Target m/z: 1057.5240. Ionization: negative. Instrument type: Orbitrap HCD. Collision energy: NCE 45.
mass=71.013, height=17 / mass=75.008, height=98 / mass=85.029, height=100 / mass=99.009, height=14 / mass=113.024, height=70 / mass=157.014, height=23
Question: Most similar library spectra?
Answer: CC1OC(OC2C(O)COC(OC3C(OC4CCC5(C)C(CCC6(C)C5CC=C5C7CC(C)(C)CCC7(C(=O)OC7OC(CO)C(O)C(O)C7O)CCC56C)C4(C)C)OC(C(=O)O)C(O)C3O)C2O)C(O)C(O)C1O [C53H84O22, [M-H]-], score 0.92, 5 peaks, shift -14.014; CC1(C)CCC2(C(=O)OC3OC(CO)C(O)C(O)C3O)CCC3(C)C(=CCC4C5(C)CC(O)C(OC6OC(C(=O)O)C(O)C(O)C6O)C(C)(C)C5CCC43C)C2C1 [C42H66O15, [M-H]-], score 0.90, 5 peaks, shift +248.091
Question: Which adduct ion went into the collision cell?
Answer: [M-H]-
Question: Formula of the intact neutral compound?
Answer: C52H82O22
Question: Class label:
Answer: Prenol lipids / Terpene glycosides
Question: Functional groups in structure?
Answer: carboxylic acid, ester, alcohol, glycoside
Question: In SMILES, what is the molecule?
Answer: O1C(CO)C(O)C(OC2OC(C)C(OC3OCC(O)C(O)C3O)C(O)C2O)C1OC(=O)C12CCC(C)(C)CC1C1=CCC3C4(C)CCC(OC5OC(C(=O)O)C(O)C(O)C5O)C(C)(C)C4CCC3(C)C1(C)CC2O
